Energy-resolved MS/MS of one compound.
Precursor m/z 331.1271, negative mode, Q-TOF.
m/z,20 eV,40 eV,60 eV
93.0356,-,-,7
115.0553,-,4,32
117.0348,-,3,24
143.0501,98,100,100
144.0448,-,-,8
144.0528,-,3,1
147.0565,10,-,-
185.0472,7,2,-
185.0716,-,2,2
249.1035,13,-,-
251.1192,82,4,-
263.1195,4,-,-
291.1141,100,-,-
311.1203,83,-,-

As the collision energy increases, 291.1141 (C18H15N2O2-) gives way to 143.0501 (C10H7O-) as the dominant ion.
Adduct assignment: [M-H]-
Predicted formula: C18H18F2N2O2
Structure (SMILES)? Cc1ccnc(CNC(=O)C2Cc3ccccc3OC2C(F)F)c1
